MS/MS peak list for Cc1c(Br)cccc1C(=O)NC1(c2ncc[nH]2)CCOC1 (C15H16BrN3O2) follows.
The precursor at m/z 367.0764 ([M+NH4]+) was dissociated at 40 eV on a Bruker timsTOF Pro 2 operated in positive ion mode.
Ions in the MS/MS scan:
79.030=4 = C4H3N2+
96.057=3 = C4H6N3+
106.041=2 = C5H4N3+
108.056=100 = C5H6N3+
120.056=2 = C6H6N3+
134.072=61 = C7H8N3+
147.080=3
160.087=3
162.103=84
188.954=21
